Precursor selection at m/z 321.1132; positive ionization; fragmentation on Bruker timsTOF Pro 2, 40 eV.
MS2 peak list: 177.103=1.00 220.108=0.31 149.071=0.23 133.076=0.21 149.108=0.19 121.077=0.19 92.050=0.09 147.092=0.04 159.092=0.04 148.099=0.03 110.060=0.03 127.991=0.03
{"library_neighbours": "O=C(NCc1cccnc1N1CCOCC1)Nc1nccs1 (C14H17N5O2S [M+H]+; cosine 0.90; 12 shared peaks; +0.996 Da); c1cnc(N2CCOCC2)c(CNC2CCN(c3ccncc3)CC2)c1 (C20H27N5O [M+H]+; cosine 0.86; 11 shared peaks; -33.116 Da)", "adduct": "[M+H]+", "neutral_mass": "320.1055", "formula": "C13H16N6O2S", "smiles": "O=C(NCc1cccnc1N1CCOCC1)Nc1nncs1", "name": "1-{[2-(morpholin-4-yl)pyridin-3-yl]methyl}-3-(1,3,4-thiadiazol-2-yl)urea"}
